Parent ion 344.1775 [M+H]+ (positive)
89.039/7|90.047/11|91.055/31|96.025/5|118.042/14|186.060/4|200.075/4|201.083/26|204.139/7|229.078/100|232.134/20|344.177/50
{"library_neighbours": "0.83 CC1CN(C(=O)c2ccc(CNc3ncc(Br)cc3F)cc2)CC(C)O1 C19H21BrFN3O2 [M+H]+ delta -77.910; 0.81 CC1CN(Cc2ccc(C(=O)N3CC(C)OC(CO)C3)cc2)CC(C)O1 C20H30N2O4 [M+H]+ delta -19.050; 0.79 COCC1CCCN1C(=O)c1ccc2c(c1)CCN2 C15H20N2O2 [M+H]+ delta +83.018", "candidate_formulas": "C19H22FN3O2 (+1.8 ppm), C18H27ClFNO2 (-3.5 ppm), C13H27ClFN3O4 (+8.2 ppm), C12H27FN3O5P (+8.7 ppm), C14H20F3N7 (-8.8 ppm); 44 CHNOPSFCl formulas within 10 ppm", "formula": "C19H22FN3O2", "precursor_ion": "C19H23FN3O2+", "smiles": "CC1CN(C(=O)c2ccc(CNc3ccc(F)cn3)cc2)CC(C)O1", "instrument": "Bruker timsTOF Pro 2", "collision_energy": "stepped 20/40/60 eV", "ccs": "190.2"}
